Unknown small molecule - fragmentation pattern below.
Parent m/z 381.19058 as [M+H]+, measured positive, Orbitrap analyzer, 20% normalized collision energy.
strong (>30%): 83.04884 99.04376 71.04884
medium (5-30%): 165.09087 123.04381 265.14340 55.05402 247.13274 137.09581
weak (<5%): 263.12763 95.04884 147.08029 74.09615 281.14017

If [M+H]+ is correct, the neutral compound is 381.19058 - 1.0073 = 380.1833 Da.
37 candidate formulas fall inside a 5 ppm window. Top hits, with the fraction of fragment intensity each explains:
C20H28O7 -0.5 ppm, 98%
C14H29N4O6P +2.2 ppm, 98%
C11H22F2N10O3 -3.0 ppm, 95%
C13H25FN6O6 +3.5 ppm, 98%
C21H24N4O3 -4.0 ppm, 95%
Equal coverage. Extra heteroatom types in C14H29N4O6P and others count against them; C20H28O7 stands (-0.5 ppm, RDBE 7).
Fragment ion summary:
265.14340 C15H21O4+, loss of C5H8O3
165.09087 C10H13O2+, loss of C10H16O5
123.04381 C7H7O2+, loss of C13H22O5
99.04376 C5H7O2+, loss of C15H22O5
83.04884 C5H7O+, loss of C15H22O6
71.04884 C4H7O+, loss of C16H22O6
55.05402 C4H7+, loss of C16H22O7
ID: CC=C(C)C(=O)OC1C=C(CO)C(=O)C(OC(=O)C(C)=CCO)C1C(C)C  FORMULA: C20H28O7
